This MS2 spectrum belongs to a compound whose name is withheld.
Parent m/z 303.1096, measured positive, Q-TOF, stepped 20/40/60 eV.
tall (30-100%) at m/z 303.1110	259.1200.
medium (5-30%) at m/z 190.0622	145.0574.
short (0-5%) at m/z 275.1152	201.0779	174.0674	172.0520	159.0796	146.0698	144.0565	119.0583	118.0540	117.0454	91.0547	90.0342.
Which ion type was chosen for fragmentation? [M+H]+
Neutral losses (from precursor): CO (carbon monoxide) to 275.1152, CO2 (carbon dioxide) to 259.1200
Neutral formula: C14H14N4O4
SMILES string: O=C(O)C1COCCN1C(=O)c1ccc(-n2cncn2)cc1
